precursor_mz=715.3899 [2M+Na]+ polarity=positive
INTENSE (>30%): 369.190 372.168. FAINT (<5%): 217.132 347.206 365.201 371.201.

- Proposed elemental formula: C18H26N4O3
- Assign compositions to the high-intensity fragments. 369.190 C18H26N4NaO3+
- Putative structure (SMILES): CCCc1n[nH]c(C2CN(C(=O)C(C)c3cc(C)oc3C)CCO2)n1
- Which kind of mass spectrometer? Bruker timsTOF Pro 2
- Collision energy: 20/40/60 eV combined
- CCS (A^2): 262.1
